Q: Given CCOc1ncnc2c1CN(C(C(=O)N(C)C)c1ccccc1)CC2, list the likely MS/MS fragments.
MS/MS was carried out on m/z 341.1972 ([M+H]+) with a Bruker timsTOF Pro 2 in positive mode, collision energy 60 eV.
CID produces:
> 30 %: 91.0543 [C7H7+]	134.0966 [C9H12N+]. 5–30 %: 118.0653 [C8H8N+]. ≤ 5 %: 123.0551 [C6H7N2O+]	137.0712 [C7H9N2O+]	240.1138 [C14H14N3O+].
